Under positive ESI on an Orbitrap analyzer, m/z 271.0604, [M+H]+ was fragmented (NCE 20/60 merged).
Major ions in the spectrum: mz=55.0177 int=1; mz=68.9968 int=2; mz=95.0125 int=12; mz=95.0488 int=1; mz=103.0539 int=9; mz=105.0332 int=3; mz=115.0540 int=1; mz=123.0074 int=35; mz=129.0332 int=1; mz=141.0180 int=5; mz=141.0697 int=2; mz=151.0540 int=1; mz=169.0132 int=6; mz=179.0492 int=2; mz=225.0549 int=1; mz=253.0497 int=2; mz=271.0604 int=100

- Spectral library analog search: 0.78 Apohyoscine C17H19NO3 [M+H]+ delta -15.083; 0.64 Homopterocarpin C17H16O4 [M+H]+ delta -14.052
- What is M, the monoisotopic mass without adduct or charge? 270.0528
- Anyone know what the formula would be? C15H10O5
- State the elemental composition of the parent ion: C15H11O5+
- NP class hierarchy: Shikimates and Phenylpropanoids > Flavonoids > Flavones
- Functional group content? phenol, benzene ring
- Top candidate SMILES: O=c1cc(-c2ccccc2)oc2c(O)c(O)cc(O)c12
- Best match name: Norwogonin
- Most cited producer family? Lamiaceae
